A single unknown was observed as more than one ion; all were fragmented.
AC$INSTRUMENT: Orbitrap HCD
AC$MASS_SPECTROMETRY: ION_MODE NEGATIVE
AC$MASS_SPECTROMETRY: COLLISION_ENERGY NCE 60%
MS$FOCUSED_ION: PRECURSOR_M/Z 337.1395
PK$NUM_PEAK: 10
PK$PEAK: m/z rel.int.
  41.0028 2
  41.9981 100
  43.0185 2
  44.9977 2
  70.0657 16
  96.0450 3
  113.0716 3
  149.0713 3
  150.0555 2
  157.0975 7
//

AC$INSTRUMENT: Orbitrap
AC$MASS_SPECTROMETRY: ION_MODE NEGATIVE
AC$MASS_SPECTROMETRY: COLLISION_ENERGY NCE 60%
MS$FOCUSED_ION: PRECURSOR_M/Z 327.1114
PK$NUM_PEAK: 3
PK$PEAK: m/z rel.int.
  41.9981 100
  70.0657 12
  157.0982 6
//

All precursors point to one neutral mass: 292.1413 from 337.1395 as [M+HCOO]-; 292.1420 from 327.1114 as [M+Cl]-.
Formula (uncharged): C15H20N2O4
Which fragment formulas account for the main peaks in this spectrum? from the [M+Cl]- precursor, 157.0982 C7H13N2O2-; 70.0657 C4H8N-; 41.9981 CNO-
Give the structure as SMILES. CC1CC(NC(=O)NCc2cccc(C(=O)O)c2)C(C)O1
